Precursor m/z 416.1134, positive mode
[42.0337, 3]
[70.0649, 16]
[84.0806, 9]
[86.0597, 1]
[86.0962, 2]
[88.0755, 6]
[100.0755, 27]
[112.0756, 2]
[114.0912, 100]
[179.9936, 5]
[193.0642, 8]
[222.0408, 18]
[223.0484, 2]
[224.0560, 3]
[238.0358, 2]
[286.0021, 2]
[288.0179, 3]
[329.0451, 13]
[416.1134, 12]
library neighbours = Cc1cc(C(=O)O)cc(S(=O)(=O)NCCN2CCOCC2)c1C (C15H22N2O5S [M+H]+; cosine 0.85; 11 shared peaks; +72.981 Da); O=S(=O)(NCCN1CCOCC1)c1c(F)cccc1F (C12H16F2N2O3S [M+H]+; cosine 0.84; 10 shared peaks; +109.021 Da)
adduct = [M+H]+
formula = C17H25N3O3S3
precursor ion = C17H26N3O3S3+
diagnostic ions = 100.0755 = methylene-morpholinium
smiles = CC(C)Cc1csc(-c2csc(S(=O)(=O)NCCN3CCOCC3)c2)n1
name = 4-[4-(2-METHYLPROPYL)-1,3-THIAZOL-2-YL]-N-[2-(MORPHOLIN-4-YL)ETHYL]THIOPHENE-2-SULFONAMIDE
instrument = Orbitrap ID-X
collision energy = NCE 45
